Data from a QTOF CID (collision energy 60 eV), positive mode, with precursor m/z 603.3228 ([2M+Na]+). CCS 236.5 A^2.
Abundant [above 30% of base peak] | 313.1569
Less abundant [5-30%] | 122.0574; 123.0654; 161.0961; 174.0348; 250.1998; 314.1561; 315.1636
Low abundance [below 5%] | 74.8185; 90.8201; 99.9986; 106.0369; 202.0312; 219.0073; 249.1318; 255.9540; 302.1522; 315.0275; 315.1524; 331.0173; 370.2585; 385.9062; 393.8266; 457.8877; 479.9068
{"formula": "C13H26N2O3S", "precursor_ion": "C26H52N4NaO6S2+", "fragments": "122.0574 C5H9NNaO+", "smiles": "CC1CC(C)C(C)N(S(=O)(=O)C(C)C(=O)N(C)C)C1"}
